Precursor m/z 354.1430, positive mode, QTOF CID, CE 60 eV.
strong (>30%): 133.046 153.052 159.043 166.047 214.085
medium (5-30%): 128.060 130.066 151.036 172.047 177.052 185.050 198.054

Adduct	[M+H]+
Formula	C17H18F3N3O2
Groups	tertiary amine; benzene ring; morpholine; trifluoromethyl
Smiles	FC(F)(F)c1cccc(C2CN(Cc3noc(C4CC4)n3)CCO2)c1
